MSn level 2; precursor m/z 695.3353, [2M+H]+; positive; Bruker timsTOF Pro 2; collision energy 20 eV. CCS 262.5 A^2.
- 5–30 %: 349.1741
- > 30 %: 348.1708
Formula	C21H21N3O2
Fragments	348.1708 C21H22N3O2+
Rdbe	13
